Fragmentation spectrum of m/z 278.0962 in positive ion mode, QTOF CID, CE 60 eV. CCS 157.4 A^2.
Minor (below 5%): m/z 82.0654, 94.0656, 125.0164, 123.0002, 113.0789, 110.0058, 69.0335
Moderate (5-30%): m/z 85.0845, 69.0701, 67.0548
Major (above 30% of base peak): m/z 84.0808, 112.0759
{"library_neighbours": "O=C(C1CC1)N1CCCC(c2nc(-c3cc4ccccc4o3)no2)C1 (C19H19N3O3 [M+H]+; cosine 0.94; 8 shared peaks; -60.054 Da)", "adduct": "[M+H]+", "neutral_mass": "277.0885", "formula": "C13H15N3O2S", "fragments": "112.0759 C6H10NO+, 84.0808 C5H10N+, 69.0701 C5H9+", "smiles": "CC(=O)N1CCCC(c2nc(-c3ccsc3)no2)C1", "name": "1-{3-[3-(thiophen-3-yl)-1,2,4-oxadiazol-5-yl]piperidin-1-yl}ethan-1-one"}
